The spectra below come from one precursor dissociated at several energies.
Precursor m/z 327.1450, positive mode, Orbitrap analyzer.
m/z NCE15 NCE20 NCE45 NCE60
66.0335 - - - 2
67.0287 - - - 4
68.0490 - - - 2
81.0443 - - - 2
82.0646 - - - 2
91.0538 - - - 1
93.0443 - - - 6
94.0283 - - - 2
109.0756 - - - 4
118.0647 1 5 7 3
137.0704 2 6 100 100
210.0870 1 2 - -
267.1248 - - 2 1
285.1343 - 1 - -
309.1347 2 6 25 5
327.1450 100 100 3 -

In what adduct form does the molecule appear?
[M+H]+
Q: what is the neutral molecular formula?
C17H18N4O3
Translate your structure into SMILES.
CC(=O)c1ccc(NC(=O)c2cc(N3CCOCC3)ncn2)cc1
